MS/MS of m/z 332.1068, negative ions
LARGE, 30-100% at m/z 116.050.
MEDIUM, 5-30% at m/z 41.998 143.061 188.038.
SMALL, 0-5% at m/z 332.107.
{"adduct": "[M-H]-", "formula": "C16H19N3O3S", "fragments": "188.038 C7H10NO3S-, 143.061 C9H7N2-, 41.998 CNO-", "groups": "amide; sulfone; benzene ring; pyrazole", "smiles": "O=C(NCC1CCCS(=O)(=O)C1)c1ccnn1-c1ccccc1", "instrument": "Orbitrap ID-X", "collision_energy": "30% (normalized)"}
